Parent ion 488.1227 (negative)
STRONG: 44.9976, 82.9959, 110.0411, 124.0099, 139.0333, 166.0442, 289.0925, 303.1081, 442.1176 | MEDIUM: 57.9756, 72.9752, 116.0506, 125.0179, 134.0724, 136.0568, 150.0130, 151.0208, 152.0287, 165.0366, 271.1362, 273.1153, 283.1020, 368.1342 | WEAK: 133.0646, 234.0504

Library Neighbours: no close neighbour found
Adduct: [M+HCOO]-
Formula: C21H22FN5OS2
Precursor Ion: C22H23FN5O3S2-
Fragments: 442.1176 C21H21FN5OS2-, 303.1081 C15H16FN4S-, 289.0925 C14H14FN4S-, 283.1020 C15H15N4S-, 166.0442 C7H8N3S-, 110.0411 C6H5FN-, 82.9959 C4H3S-, 72.9752 C2HOS-
Groups: amide; aniline nitrogen; thioether; benzene ring; piperazine; thiophene; pyrimidine
Smiles: O=C(CSc1cc(N2CCN(c3ccccc3F)CC2)ncn1)NCc1cccs1
Instrument: Orbitrap ID-X, MSn scans merged into one pseudo-MS2
Collision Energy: stepped or merged NCE 15/20/40/60
